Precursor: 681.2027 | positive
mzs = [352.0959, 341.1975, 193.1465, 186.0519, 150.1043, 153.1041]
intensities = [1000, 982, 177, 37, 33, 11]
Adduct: [2M+Na]+
Formula: C18H16FNO4
Groups: carboxylic acid; amide; benzene ring; aryl fluoride
Smiles: O=C(O)CC(NC(=O)c1ccc2c(c1)CCO2)c1ccc(F)cc1
Instrument: Bruker timsTOF Pro 2
Collision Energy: 40 eV
Ccs: 262.4
